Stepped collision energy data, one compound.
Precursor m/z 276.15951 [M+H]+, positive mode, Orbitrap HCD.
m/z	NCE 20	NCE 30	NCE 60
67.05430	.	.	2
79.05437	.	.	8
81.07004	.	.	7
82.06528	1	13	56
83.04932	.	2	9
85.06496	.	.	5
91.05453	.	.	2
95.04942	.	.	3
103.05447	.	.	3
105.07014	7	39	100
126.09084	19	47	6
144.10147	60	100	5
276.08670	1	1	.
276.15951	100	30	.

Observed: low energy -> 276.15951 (C16H22NO3+) base peak; high energy -> 105.07014 (C8H9+) base peak.
Q: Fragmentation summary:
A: 144.10147 C7H14NO2+; 126.09084 C7H12NO+; 105.07014 C8H9+; 82.06528 C5H8N+
Q: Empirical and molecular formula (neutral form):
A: C16H21NO3
Q: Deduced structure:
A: Cc1ccccc1CC(=O)N1CCC(CC(=O)O)CC1
